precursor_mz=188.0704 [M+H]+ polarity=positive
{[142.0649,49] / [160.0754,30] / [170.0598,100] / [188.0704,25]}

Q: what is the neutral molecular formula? C11H9NO2
Formula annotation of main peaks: 170.0598 C11H8NO+; 160.0754 C10H10NO+; 142.0649 C10H8N+
Neutral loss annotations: H2O (water) to 170.0598, CO (carbon monoxide) to 160.0754, CH2O2 (formic acid (or H2O + CO)) to 142.0649
Annotated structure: O=C(O)Cc1cccc2cccnc12
Give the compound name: Quinolin-8-yl-acetic acid
MS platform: Orbitrap ID-X
Energy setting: NCE 20%
